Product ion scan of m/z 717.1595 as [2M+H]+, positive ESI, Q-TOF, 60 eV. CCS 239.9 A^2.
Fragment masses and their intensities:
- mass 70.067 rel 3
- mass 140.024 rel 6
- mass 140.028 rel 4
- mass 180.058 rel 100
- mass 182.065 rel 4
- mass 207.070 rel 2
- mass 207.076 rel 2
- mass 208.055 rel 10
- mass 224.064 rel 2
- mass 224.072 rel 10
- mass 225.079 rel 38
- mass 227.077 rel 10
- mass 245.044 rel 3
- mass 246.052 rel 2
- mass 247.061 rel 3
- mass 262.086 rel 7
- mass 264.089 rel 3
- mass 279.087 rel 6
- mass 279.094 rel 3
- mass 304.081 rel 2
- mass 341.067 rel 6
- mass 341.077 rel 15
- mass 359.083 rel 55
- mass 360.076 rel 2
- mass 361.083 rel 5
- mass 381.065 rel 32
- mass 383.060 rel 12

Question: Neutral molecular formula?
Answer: C15H19ClN2O4S
Question: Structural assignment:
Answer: CC(C(=O)NC1CCCN(c2ccccc2Cl)C1=O)S(C)(=O)=O
